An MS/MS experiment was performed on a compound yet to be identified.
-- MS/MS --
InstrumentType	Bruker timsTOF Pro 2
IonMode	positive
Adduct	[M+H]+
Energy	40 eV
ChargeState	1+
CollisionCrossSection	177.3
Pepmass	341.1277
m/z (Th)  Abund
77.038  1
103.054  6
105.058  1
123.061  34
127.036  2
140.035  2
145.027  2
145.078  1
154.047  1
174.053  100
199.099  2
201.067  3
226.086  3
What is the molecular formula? C17H16F4N2O
Best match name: N-[2-(4-fluorophenyl)ethyl]-2-{[4-(trifluoromethyl)phenyl]amino}acetamide
Predicted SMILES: c1(NCC(=O)NCCc2ccc(F)cc2)ccc(C(F)(F)F)cc1
